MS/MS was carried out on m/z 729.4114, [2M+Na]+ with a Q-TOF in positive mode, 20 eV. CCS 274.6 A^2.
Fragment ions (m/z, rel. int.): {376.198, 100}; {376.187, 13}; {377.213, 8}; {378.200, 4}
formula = C21H27N3O2
precursor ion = C42H54N6NaO4+
